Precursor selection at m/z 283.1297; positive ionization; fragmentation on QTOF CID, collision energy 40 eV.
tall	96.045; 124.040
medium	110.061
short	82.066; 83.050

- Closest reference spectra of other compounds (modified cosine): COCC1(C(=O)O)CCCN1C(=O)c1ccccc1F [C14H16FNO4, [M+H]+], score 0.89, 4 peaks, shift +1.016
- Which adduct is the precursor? [M+H]+
- Top-ranked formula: C13H18N2O5
- Compute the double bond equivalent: 6
- Groups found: carboxylic acid; amide; methoxy; pyrrolidine
- In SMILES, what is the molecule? CCc1ncoc1C(=O)N1CCC(COC)(C(=O)O)C1
